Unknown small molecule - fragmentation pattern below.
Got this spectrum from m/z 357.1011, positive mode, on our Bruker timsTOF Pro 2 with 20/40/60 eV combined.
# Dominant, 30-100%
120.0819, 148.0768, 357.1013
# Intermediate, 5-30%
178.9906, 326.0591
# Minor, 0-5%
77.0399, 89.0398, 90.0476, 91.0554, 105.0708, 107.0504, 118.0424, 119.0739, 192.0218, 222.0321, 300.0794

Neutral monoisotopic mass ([M+H]+): 357.1011 - 1.0073 = 356.0938 Da
Formula: C19H17ClN2O3, +3.0 ppm, RDBE 12 (one of 118 candidates at 10 ppm).
Annotated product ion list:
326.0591 C18H13ClNO3+, loss of methylamine (CH5N)
300.0794 C17H15ClNO2+, loss of C2H3NO
178.9906 C9H4ClO2+, loss of C10H14N2O
148.0768 C9H10NO+, loss of C10H8ClNO2
120.0819 C8H10N+, loss of C11H8ClNO3
107.0504 C7H7O+, loss of C12H11ClN2O2
91.0554 C7H7+, loss of C12H11ClN2O3; benzyl/tropylium
90.0476 C7H6+, loss of C12H12ClN2O3
Fragment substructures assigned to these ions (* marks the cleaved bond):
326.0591 *C(=O)c1ccc(CN(C)C(=O)c2cc3cc(Cl)ccc3o2)cc1
300.0794 *c1ccc(CN(C)C(=O)c2cc3cc(Cl)ccc3o2)cc1
178.9906 *C(=O)c1cc2cc(Cl)ccc2o1
148.0768 *Cc1ccc(C(=O)NC)cc1
With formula C19H17ClN2O3, the structure that explains the spectrum is CNC(=O)c1ccc(CN(C)C(=O)c2cc3cc(Cl)ccc3o2)cc1.
